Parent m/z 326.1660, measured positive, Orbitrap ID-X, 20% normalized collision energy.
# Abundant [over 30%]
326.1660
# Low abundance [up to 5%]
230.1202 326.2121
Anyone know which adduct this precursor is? [M+H-2H2O]+. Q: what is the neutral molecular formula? C22H23N3O2.
